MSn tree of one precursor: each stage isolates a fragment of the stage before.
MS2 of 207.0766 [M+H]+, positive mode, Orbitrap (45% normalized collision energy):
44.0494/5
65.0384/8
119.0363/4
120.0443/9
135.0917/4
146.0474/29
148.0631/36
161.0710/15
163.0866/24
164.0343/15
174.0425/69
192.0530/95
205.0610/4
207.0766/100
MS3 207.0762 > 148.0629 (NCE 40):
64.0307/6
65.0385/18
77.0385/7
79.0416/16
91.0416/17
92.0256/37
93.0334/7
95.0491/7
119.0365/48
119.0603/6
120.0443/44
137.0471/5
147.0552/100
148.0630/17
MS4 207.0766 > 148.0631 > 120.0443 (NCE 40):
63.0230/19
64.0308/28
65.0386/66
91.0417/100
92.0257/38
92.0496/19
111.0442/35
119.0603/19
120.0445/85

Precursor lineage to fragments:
C10H11N2O3+ -(C2H3O2)-> C8H8N2O+ -(CH2N)-> C7H6NO+
{"formula": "C10H10N2O3", "smiles": "n1c(N(C)C)oc2c(C(=O)O)cccc12"}
